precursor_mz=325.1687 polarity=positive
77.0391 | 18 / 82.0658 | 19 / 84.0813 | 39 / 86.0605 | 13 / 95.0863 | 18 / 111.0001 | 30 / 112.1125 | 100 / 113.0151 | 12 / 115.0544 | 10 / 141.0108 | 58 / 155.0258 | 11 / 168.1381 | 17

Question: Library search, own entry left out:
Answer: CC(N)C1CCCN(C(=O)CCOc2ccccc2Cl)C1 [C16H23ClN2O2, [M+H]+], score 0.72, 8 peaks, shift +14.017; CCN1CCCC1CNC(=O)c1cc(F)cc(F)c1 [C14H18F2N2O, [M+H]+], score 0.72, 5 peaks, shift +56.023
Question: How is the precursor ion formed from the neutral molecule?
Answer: [M+H]+
Question: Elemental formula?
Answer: C17H25ClN2O2
Question: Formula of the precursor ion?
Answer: C17H26ClN2O2+
Question: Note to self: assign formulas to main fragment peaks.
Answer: 141.0108 C7H6ClO+; 112.1125 C7H14N+; 111.0001 C6H4Cl+; 84.0813 C5H10N+; 82.0658 C5H8N+
Question: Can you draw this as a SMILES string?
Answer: CC(N)C1CCCN(C(=O)CCCOc2ccccc2Cl)C1
Question: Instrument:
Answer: Bruker timsTOF Pro 2
Question: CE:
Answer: 60 eV
Question: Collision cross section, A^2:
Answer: 166.4
